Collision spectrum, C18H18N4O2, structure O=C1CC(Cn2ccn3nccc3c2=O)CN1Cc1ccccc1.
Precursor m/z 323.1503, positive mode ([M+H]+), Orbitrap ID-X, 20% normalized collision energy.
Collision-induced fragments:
strong (>30%): 91.0540 323.1497
medium (5-30%): 245.1030 305.1392
weak (<5%): 228.1130
